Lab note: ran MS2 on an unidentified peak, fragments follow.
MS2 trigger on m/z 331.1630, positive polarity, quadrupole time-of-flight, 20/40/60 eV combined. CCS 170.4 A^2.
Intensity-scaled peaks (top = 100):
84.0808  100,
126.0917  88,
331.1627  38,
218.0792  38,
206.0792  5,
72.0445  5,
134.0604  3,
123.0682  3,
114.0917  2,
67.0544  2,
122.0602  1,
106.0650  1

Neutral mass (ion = [M+H]+): 331.1630 - 1.0073 = 330.1557 Da.
Accurate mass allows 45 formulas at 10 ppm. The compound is C16H21F3N2O2 (+0.6 ppm, 6 rings plus double bonds).
Assigned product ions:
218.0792 C10H11F3NO+, loss of C6H11NO
206.0792 C9H11F3NO+, loss of C7H11NO
134.0604 C8H8NO+, loss of C8H14F3NO
126.0917 C7H12NO+, loss of C9H10F3NO
123.0682 C7H9NO+, loss of C9H13F3NO
84.0808 C5H10N+, loss of C11H12F3NO2; tetrahydropyridinium (piperidine type)
72.0445 C3H6NO+, loss of C13H16F3NO
Putative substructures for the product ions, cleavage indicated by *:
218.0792 *C(*)Nc1ccc(C)cc1OCC(F)(F)F
206.0792 *Nc1ccc(C)cc1OCC(F)(F)F
134.0604 *COc1cc(C)ccc1N*
126.0917 *C1CCN(C(C)=O)CC1
The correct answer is 1-(4-{[4-methyl-2-(2,2,2-trifluoroethoxy)phenyl]amino}piperidin-1-yl)ethan-1-one, C16H21F3N2O2, SMILES c1c(C)ccc(NC2CCN(C(C)=O)CC2)c1OCC(F)(F)F.
